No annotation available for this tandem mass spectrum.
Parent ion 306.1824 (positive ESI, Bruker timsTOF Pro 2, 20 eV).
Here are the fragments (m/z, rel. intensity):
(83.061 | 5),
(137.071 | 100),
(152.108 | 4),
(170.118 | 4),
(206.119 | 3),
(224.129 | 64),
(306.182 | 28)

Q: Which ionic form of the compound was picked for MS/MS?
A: [M+H]+
Q: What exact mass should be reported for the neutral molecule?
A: 305.1739
Q: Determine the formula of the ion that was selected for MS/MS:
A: C16H24N3O3+
Q: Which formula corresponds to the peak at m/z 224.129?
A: C12H18NO3+
Q: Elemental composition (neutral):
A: C16H23N3O3
Q: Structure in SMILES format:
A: Cc1cnn(CCC(=O)N2CCC(C(=O)O)C3CCCC32)c1
